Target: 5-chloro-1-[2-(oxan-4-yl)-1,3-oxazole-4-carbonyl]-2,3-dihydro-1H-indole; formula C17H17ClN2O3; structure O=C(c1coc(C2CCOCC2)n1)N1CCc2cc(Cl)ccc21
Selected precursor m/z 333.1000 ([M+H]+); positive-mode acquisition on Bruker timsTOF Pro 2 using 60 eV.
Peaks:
67.054 29
77.039 57
78.034 16
79.054 34
80.050 26
93.057 25
94.065 100
96.081 18
104.049 16
106.065 43
117.058 23
122.061 63
134.060 20
150.056 47
152.027 16
152.071 24
